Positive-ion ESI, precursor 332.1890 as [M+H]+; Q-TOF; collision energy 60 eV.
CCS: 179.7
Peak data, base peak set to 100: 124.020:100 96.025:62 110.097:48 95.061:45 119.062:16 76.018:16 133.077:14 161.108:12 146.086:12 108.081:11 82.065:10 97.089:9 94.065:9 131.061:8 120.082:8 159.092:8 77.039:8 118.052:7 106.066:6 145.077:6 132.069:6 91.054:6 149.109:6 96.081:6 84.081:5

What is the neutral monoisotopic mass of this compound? 331.1808
What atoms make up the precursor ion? C17H23FN5O+
What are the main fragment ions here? 124.020 C6H3FNO+; 110.097 C7H12N+; 96.025 C5H3FN+
m/z 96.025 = C5H3FN+
Which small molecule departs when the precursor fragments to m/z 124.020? C11H20N4
What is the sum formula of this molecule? C17H22FN5O
Unsaturation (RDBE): 9
Structural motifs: amide; tertiary amine; pyridine; piperidine; pyrazole; aryl fluoride
Write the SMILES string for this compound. CN1CCCC(CNC(=O)c2ccncc2F)C1c1ccnn1C
